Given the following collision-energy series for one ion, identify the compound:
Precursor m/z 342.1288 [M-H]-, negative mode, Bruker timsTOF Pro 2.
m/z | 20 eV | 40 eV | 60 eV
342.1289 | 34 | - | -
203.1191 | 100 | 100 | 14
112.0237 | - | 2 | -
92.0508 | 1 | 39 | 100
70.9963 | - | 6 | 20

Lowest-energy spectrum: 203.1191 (C12H15N2O-) on top. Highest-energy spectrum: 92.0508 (C6H6N-) on top.
formula	C18H21N3O2S
smiles	Cc1nc(CC(=O)N2CCC(C(=O)Nc3ccccc3)CC2)cs1
